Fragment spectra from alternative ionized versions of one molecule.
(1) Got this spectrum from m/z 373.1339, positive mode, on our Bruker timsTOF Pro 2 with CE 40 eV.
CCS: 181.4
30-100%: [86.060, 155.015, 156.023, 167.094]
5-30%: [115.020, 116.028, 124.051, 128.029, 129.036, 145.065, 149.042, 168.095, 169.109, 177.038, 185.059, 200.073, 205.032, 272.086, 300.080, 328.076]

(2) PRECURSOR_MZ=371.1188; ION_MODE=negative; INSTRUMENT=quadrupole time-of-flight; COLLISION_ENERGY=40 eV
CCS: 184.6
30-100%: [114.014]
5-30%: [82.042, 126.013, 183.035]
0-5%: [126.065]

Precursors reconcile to 372.1266 from 373.1339 as [M+H]+, 372.1261 from 371.1188 as [M-H]-.
Candidate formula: C18H20N4O3S
Label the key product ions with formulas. from the [M+H]+ precursor, 205.032 C11H9O2S+, 169.109 C7H13N4O+, 167.094 C7H11N4O+, 156.023 C5H6N3OS+, 86.060 C4H8NO+
Translate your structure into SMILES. Cc1ccc2c(CSc3nnc(C)n3CC(=O)N(C)C)cc(=O)oc2c1
